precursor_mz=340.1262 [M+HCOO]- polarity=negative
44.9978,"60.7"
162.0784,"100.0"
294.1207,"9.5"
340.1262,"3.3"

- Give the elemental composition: C12H17N5O4
- Assign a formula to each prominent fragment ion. 294.1207 C12H16N5O4-; 162.0784 C7H8N5-
- Which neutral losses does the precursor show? CH2O2 (formic acid from the adduct) to 294.1207
- Groups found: alcohol, imidazole, pyrimidine
- What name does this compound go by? N6,N6-Dimethyladenosine
- What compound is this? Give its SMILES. CN(C)c1ncnc2c1ncn2C1OC(CO)C(O)C1O
- MS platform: Orbitrap ID-X
- CE: NCE 15
